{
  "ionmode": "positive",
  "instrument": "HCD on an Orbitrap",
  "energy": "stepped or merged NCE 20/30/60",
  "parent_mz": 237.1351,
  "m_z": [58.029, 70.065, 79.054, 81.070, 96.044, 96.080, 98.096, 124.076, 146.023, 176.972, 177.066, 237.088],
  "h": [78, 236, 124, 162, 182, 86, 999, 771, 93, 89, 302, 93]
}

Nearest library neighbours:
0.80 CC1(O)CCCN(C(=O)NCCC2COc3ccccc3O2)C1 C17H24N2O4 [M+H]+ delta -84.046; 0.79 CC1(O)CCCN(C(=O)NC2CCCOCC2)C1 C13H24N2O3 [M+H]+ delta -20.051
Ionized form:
[M+H-H2O]+
Possible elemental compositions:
C11H18N4O3 (+2.0 ppm), C8H19FN4O4 (-2.5 ppm), C9H20F2N4S (+2.8 ppm), C9H23N2O4P (-4.5 ppm)
Top-ranked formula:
C11H18N4O3
Does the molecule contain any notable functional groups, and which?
alcohol; urea; piperidine
Proposed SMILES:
Cc1nc(CNC(=O)N2CCCC(C)(O)C2)no1
